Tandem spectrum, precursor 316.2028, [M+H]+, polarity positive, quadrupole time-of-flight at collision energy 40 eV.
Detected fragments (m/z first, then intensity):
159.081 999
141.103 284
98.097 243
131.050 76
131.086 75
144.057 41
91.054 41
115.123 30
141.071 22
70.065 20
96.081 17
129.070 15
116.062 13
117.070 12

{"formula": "C18H25N3O2", "smiles": "Cc1c(C(C)NC(=O)NC2CCN(C)CC2)oc2ccccc12"}
